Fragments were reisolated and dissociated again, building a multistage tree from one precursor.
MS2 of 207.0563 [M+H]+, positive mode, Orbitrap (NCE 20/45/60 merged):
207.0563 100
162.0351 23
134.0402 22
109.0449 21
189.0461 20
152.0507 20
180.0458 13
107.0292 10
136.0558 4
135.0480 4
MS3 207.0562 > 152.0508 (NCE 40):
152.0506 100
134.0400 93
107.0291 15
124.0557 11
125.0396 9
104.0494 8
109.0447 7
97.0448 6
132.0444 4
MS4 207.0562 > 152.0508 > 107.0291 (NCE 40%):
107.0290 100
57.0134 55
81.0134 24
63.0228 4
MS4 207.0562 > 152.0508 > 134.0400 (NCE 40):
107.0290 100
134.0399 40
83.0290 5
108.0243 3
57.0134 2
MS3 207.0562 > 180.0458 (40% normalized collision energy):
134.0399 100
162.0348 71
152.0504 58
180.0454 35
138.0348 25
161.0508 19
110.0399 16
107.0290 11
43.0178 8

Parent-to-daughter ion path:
C10H8FN2O2+ -(C2HNO)-> C8H7FNO+ -(CH3NO)-> C7H4F+
C10H8FN2O2+ -(C2HNO)-> C8H7FNO+ -(H2O)-> C8H5FN+
C10H8FN2O2+ -(CHN)-> C9H7FNO2+
Question: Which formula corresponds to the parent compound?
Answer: C10H7FN2O2
Question: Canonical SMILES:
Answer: O=C(O)c1cc(F)ccc1-n1ccnc1
